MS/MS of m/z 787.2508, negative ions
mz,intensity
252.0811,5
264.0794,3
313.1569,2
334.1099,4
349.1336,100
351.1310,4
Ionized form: [2M-H]-. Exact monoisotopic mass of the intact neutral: 394.1295. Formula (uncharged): C19H23ClN2O5. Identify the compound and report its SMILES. COc1ccc(C(NC(=O)C2CCCN(C(=O)C3CC3)C2)C(=O)O)cc1Cl. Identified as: 2-(3-chloro-4-methoxyphenyl)-2-[(1-cyclopropanecarbonylpiperidin-3-yl)formamido]acetic acid. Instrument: Bruker timsTOF Pro 2. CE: 40 eV. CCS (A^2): 274.3.
